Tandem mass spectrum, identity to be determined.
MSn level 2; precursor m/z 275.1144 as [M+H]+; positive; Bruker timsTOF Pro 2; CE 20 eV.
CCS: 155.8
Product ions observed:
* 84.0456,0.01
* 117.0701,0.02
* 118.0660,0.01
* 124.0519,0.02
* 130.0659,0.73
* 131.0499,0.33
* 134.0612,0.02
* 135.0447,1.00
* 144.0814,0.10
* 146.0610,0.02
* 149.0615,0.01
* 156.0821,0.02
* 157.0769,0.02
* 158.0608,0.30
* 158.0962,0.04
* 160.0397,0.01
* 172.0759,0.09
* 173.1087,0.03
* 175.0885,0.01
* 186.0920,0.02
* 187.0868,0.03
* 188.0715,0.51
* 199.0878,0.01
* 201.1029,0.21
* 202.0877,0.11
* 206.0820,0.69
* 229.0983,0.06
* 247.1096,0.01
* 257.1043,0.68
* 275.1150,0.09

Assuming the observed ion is [M+H]+, M is 275.1144 - 1.0073 = 274.1071 Da.
At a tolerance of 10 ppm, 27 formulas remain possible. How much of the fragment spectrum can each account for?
C6H20ClN6O2P -1.0 ppm, 77%
C13H14N4O3 +1.9 ppm, 99%
C10H15FN4O4 -2.2 ppm, 66%
C8H15ClN8O +5.1 ppm, 72%
Consensus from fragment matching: C13H14N4O3 (+1.9 ppm error, RDBE 9).
The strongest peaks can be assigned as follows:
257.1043 C13H13N4O2+, loss of water (H2O)
206.0820 C11H12NO3+, loss of C2H3N3
188.0715 C11H10NO2+, loss of C2H5N3O
135.0447 C8H7O2+, loss of C5H8N4O
130.0659 C9H8N+, loss of C4H7N3O3
Verdict: O=C(CCn1ccnn1)NCc1cccc(C(=O)O)c1 (formula C13H14N4O3).
